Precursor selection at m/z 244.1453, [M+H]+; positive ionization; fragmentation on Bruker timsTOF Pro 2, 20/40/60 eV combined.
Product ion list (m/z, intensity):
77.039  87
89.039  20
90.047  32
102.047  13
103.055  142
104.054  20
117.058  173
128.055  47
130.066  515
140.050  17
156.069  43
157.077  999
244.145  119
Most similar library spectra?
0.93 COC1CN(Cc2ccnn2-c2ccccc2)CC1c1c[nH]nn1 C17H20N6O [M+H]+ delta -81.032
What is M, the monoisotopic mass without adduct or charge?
243.1372
Based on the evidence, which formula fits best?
C14H17N3O
Name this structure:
N-{[2-(1H-pyrazol-1-yl)phenyl]methyl}oxolan-3-amine
Structure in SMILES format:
c1ccc(-n2cccn2)c(CNC2CCOC2)c1
